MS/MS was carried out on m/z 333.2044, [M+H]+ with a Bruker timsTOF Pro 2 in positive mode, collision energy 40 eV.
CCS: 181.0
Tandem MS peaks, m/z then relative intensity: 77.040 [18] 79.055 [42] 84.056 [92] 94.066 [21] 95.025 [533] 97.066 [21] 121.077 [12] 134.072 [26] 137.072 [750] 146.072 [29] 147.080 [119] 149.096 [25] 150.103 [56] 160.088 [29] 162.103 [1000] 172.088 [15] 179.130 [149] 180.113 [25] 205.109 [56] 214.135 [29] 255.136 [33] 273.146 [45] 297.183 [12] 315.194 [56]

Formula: C16H24N6O2
Smiles: C1C(c2nncn2C)CC(CNC(=O)c2ccnn2CCC)C1O
